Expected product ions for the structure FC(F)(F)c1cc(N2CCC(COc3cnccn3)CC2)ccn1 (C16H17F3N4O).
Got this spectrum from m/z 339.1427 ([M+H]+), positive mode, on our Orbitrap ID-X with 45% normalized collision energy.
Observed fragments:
339.1419 2
243.1103 100
215.0790 5
201.0633 6
189.0633 17
175.0478 11
97.0395 3
86.0963 4
69.0697 15
